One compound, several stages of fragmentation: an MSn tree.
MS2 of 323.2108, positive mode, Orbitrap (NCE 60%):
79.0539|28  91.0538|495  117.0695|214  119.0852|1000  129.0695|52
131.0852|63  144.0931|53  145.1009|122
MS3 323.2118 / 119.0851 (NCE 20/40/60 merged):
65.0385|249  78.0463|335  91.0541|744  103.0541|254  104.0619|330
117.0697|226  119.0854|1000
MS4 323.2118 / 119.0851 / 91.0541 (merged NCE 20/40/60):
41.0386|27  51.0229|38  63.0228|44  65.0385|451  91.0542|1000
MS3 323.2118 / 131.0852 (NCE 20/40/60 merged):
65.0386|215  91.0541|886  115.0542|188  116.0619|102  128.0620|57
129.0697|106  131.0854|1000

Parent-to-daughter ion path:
C21H27N2O+, minus C12H16N2O gives C9H11+, minus C2H4 gives C7H7+
C21H27N2O+, minus C11H16N2O gives C10H11+
{"adduct": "[M+H]+", "formula": "C21H26N2O", "smiles": "CCc1ccc(CC(C)(C)C=NNC(=O)Cc2ccccc2)cc1"}
